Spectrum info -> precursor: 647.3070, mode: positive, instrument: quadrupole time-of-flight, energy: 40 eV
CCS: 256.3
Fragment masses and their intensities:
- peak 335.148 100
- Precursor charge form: [2M+Na]+
- What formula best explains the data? C17H20N4O2
- Main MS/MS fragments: 335.148 C17H20N4NaO2+
